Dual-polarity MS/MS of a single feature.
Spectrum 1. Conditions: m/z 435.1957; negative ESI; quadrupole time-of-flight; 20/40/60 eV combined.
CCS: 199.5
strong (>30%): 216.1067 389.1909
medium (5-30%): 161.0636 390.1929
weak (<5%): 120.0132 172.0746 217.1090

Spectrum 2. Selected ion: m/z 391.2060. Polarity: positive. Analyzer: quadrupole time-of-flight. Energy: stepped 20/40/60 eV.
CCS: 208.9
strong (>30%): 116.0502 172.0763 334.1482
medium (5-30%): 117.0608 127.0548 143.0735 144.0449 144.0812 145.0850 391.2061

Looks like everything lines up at 390.1975 from 435.1957 as [M+HCOO]-; 390.1987 from 391.2060 as [M+H]+ neutral.
Based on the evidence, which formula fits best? C21H30N2O3S
Fragment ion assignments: from the [M+H]+ precursor, 334.1482 C18H24NO3S+; 172.0763 C11H10NO+; 144.0812 C10H10N+; 144.0449 C9H6NO+; 116.0502 C8H6N+
Structure, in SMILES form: C1CCCC(CS(=O)(=O)N(Cc2ccc(C(=O)NC3CC3)cc2)C2CC2)C1
